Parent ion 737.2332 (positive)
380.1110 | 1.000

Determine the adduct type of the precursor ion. [2M+Na]+
What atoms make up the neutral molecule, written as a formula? C19H19NO6
Which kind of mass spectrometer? Bruker timsTOF Pro 2
CE: 40 eV
CCS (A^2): 263.2
